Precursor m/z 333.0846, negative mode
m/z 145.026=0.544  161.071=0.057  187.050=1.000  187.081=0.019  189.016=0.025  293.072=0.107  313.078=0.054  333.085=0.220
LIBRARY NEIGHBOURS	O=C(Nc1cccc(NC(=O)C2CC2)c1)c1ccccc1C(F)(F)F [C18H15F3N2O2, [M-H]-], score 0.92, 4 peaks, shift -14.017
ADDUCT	[M-H]-
NEUTRAL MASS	334.0929
FORMULA	C17H13F3N2O2
FRAGMENTS	293.072 C17H10FN2O2-, 187.050 C10H7N2O2-, 145.026 C7H4F3-
GROUPS	amide, lactam, benzene ring, trifluoromethyl
SMILES	CN1C(=O)Cc2cc(NC(=O)c3ccccc3C(F)(F)F)ccc21
INSTRUMENT	Orbitrap ID-X
COLLISION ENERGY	NCE 30%
